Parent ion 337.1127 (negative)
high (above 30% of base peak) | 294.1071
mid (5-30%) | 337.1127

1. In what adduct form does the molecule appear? [M-H]-
2. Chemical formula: C18H18N4OS
3. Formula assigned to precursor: C18H17N4OS-
4. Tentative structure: NC(=O)C(Nc1ncnc2sc3c(c12)CCCC3)c1ccccc1
5. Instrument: Bruker timsTOF Pro 2
6. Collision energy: 20 eV
7. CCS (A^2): 183.5
